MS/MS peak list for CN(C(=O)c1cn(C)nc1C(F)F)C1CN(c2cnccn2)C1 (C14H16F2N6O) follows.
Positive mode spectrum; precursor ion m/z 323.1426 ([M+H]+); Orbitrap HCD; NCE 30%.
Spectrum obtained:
107.0603 25
134.0711 999
150.0660 33
159.0364 157
170.0724 56
172.0681 25
323.1426 165
